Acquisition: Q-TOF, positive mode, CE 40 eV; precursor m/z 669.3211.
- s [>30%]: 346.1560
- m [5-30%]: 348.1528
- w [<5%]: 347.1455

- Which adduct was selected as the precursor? [2M+Na]+
- Deduce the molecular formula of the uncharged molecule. C16H25N3O2S
- Which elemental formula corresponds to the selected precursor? C32H50N6NaO4S2+
- Ring/double-bond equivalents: 6
